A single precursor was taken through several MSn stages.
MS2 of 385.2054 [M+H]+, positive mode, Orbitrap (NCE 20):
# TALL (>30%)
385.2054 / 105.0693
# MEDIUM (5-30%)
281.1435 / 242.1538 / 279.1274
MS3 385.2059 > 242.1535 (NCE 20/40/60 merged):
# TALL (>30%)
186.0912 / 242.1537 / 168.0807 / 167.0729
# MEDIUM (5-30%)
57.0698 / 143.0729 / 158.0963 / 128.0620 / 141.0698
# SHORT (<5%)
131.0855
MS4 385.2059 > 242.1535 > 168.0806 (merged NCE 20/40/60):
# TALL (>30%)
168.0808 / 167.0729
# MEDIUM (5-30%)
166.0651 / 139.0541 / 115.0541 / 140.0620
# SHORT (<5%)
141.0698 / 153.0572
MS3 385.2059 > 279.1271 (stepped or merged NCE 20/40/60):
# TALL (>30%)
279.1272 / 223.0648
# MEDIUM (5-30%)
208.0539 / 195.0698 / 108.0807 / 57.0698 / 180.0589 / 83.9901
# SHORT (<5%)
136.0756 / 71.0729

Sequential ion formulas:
C21H29N4OS+ -(C8H10)-> C13H19N4OS+
Formula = C21H28N4OS
Smiles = c1c(CN(Cc2ccc(C)cc2)CC(C)C)nc2sc(C(C)C)nn2c1=O
